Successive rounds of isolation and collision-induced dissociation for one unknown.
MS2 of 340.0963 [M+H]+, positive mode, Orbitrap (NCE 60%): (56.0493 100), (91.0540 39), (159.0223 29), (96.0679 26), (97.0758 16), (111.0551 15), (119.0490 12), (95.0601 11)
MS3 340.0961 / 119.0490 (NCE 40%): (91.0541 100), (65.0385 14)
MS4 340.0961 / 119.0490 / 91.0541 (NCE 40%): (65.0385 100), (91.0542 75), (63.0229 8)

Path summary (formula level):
C14H18N3O5S+, minus C6H11N3O4S gives C8H7O+, minus CO gives C7H7+
Question: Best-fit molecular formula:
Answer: C14H17N3O5S
Question: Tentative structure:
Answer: Cc1c(S(=O)(=O)NC(Cc2ccc(O)cc2)C(=O)O)cnn1C
